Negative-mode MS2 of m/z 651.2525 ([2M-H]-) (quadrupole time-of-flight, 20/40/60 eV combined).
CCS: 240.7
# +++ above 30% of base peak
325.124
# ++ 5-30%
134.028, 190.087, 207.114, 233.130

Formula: C15H22N2O4S
Fragments: 207.114 C11H15N2O2-; 190.087 C11H12NO2-; 134.028 C4H8NO2S-
Smiles: CC(CCc1ccc(O)cc1)NC(=O)N1CCS(=O)(=O)CC1
Name: N-[4-(4-hydroxyphenyl)butan-2-yl]-1,1-dioxo-1lambda6-thiomorpholine-4-carboxamide
